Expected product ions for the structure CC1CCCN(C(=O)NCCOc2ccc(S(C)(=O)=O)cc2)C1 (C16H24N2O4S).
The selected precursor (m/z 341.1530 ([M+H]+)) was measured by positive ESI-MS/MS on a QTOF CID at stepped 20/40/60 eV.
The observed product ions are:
[83.086 : 16% C6H11+; 84.082 : 12% C5H10N+; 98.097 : 11% C6H12N+; 100.113 : 32% C6H14N+; 126.092 : 100% C7H12NO+; 169.134 : 14% C9H17N2O+; 341.153 : 37% C16H25N2O4S+]
CCS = 188.4
